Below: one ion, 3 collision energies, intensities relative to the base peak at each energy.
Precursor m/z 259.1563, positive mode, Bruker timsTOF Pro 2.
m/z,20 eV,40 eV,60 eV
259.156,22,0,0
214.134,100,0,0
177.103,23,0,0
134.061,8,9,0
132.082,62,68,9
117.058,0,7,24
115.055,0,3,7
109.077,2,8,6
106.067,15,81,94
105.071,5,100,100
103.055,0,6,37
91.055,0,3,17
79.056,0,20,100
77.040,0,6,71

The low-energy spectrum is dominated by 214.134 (C13H16N3+), the high-energy spectrum by 79.056 (C6H7+).
1. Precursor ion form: [M+H]+
2. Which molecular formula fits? C14H18N4O
3. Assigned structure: Cc1cnn(CCNC(C(N)=O)c2ccccc2)c1
